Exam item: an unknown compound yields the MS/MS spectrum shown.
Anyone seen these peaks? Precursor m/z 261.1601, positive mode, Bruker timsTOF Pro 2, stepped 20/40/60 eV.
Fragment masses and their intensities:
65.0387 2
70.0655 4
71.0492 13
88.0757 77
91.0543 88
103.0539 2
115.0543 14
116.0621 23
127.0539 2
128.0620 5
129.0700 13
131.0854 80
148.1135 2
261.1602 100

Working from [M+H]+: M = 261.1601 - 1.0073 = 260.1528 Da.
Filtering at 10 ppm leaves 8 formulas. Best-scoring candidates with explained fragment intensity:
C8H20N8S -1.3 ppm, 29%
C15H20N2O2 +1.3 ppm, 100%
C12H21FN2O3 -3.1 ppm, 30%
C8H17FN8O +7.3 ppm, 99%
best_formula=C15H20N2O2 ppm_error=+1.3 rdbe=7
Fragment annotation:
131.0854 C10H11+, loss of C5H10N2O2
116.0621 C9H8+, loss of C6H13N2O2
115.0543 C9H7+, loss of C6H14N2O2
91.0543 C7H7+, loss of C8H14N2O2; benzyl/tropylium
88.0757 C4H10NO+, loss of C11H11NO
Which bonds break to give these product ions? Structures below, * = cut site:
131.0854 *C1Cc2ccccc2C1C
116.0621 *C1Cc2ccccc2C1*
115.0543 *C1Cc2ccccc2C1*
91.0543 *Cc1ccccc1*
ID: CC1c2ccccc2CC1NC(=O)NC1CCOC1  FORMULA: C15H20N2O2
